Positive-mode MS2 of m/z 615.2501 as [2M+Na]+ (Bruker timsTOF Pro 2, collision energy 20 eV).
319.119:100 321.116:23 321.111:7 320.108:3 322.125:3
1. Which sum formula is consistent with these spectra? C15H21ClN2O2
